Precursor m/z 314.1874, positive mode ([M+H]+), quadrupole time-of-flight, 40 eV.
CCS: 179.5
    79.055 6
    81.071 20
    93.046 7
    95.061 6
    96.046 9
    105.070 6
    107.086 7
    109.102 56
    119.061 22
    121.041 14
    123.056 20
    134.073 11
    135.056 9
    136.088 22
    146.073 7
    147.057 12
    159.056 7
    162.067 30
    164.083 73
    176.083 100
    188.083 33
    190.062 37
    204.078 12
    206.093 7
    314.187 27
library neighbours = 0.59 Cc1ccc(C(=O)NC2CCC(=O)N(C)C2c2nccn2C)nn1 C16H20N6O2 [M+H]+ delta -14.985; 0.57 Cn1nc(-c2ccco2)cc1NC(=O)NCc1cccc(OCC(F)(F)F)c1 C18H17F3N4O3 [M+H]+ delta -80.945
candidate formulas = C9H25FN7O2P (+3.1 ppm), C18H23N3O2 (+3.5 ppm), C11H20FN9O (+8.4 ppm); 26 CHNOPSFCl formulas within 10 ppm
formula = C18H23N3O2
precursor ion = C18H24N3O2+
fragments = 176.083 C9H10N3O+; 164.083 C8H10N3O+; 109.102 C8H13+
smiles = C(C(=O)Nc1cn(C)nc1-c1ccco1)C1(C=C)CCCCC1
